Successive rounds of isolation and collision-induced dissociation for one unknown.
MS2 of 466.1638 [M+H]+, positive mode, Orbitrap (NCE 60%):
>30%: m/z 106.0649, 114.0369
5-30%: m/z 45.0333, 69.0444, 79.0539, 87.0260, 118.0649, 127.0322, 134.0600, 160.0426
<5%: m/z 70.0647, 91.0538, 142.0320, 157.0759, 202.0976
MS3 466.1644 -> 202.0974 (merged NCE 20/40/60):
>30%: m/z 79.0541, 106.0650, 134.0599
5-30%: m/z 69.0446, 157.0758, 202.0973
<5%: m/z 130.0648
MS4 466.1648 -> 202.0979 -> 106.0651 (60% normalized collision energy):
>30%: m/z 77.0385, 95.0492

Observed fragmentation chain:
C21H28N3O7S+ -(C10H16O6S)-> C11H12N3O+ -(C4H4N2O)-> C7H8N+
- Predicted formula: C21H27N3O7S
- Any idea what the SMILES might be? CCOC(=O)OC(C)OC(=O)C1N2C(=O)C(NC(=O)C(N)c3ccccc3)C2SC1(C)C
- Record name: bacampicillin
